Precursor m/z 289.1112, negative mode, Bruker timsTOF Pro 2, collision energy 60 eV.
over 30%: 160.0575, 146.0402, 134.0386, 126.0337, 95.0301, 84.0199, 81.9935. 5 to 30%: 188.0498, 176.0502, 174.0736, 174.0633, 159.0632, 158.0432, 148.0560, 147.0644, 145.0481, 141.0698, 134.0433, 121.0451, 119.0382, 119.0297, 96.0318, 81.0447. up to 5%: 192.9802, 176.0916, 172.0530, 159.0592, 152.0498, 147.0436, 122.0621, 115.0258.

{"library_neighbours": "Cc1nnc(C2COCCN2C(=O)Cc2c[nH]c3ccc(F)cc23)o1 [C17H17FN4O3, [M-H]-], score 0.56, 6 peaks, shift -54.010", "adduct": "[M-H]-", "formula": "C14H15FN4O2", "precursor_ion": "C14H14FN4O2-", "groups": "amide, benzene ring, pyrrolidine, aryl fluoride", "smiles": "[nH]1[nH]c(C(=O)N2CC(c3ccc(F)cc3)CC2C)nc1=O"}
